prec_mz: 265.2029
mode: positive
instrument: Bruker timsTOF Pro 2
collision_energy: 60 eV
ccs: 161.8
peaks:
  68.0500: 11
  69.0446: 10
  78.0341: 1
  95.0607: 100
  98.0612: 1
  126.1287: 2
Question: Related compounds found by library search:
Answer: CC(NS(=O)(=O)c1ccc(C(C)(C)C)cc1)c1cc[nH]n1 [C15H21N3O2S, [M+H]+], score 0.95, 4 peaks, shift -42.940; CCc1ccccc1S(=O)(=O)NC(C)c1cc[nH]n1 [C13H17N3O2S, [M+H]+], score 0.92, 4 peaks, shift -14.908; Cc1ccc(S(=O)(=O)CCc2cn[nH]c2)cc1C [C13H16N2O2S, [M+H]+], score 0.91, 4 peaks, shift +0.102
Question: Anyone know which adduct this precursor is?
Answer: [M+H]+
Question: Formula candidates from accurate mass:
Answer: C11H25FN4O2 (-2.0 ppm), C14H24N4O (+2.3 ppm), C12H29N2O2P (-3.9 ppm); 6 CHNOPSFCl formulas within 10 ppm
Question: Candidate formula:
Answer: C14H24N4O
Question: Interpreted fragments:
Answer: 95.0607 C5H7N2+; 69.0446 C3H5N2+; 68.0500 C4H6N+
Question: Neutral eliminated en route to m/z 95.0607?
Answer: C9H18N2O
Question: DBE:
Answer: 5
Question: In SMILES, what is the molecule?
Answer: c1cnn(C(C)C(=O)NCCN2CCCC(C)C2)c1
